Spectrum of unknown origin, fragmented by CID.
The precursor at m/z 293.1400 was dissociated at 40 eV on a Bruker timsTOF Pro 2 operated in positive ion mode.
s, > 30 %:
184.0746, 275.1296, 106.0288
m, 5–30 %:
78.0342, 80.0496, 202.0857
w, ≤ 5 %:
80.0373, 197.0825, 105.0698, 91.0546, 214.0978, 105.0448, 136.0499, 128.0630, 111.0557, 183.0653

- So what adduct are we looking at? [M+H]+
- Uncharged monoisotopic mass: 292.1324
- formula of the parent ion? C17H17N4O+
- For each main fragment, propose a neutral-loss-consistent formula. 275.1296 C17H15N4+; 202.0857 C10H10N4O+; 106.0288 C6H4NO+; 80.0496 C5H6N+; 78.0342 C5H4N+
- Give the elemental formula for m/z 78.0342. C5H4N+
- Which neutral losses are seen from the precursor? H2O (water) to 275.1296
- Any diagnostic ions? 91.0546 = benzyl/tropylium
- Molecular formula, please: C17H16N4O
- Unsaturation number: 12
- Which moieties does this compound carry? amide; benzene ring; pyridine; pyrazole
- In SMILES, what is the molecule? O=C(Nc1cc(CCc2ccccc2)n[nH]1)c1cccnc1
